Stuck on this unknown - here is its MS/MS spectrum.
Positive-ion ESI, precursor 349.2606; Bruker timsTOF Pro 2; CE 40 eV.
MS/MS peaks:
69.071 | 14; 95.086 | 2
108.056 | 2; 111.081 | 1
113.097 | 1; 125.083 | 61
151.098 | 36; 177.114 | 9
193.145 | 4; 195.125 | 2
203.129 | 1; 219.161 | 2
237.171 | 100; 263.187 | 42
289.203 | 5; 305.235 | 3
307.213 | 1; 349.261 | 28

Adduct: [M+H]+
Formula: C19H32N4O2
Smiles: Cc1cnc(NC2CC(C)OC(C)C2)nc1NC1CC(C)OC(C)C1
Name: N2,N4-bis(2,6-dimethyloxan-4-yl)-5-methylpyrimidine-2,4-diamine
